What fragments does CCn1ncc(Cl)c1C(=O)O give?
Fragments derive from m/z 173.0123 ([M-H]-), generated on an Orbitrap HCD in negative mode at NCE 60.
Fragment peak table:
41.9981 5
64.0063 2 C3N2-
65.0140 7 C3HN2-
72.9719 89
73.9798 24
88.9669 5
100.9907 100 C3H2ClN2-
102.0111 6
